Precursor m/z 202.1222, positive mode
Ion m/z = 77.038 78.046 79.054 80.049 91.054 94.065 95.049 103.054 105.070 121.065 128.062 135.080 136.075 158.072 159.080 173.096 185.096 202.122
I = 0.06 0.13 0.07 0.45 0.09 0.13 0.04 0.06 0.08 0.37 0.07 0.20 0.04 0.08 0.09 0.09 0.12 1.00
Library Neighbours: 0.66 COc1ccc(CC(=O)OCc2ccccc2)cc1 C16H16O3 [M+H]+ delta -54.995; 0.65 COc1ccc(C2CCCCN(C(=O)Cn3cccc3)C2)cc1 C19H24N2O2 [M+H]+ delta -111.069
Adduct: [M+H-H2O]+
Formula: C13H17NO2
Fragments: 135.080 C9H11O+, 121.065 C8H9O+, 94.065 C6H8N+, 80.049 C5H6N+, 78.046 C6H6+
Rdbe: 6
Smiles: COc1ccc(C(=O)C2CCNCC2)cc1
Instrument: Orbitrap ID-X, MSn scans merged into one pseudo-MS2
Collision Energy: NCE 20/30/40/60 merged
